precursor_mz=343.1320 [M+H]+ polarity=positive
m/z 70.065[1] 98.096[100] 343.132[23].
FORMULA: C15H22N2O5S
FRAGMENTS: 98.096 C6H12N+
SMILES: c1cc(S(=O)(=O)NC2CCCNC2C)cc(OC)c1C(=O)OC
INSTRUMENT: Orbitrap ID-X
COLLISION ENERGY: 20% (normalized)
